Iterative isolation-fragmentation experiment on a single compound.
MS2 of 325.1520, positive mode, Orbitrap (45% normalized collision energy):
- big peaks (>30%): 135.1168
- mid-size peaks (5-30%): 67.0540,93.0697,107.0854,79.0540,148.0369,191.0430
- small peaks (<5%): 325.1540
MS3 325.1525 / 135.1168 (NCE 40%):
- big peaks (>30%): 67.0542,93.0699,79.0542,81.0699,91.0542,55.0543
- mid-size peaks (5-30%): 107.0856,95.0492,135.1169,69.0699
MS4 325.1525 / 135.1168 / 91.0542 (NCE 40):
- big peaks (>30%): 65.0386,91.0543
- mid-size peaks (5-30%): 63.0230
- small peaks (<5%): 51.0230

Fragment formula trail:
C17H20F3N2O+, minus C7H5F3N2O gives C10H15+, minus C3H8 gives C7H7+
Question: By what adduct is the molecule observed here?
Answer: [M+H]+
Question: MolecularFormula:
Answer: C17H19F3N2O
Question: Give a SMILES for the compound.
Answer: O=C(Nc1ccc(F)c(F)c1F)NC12CC3CC(CC(C3)C1)C2
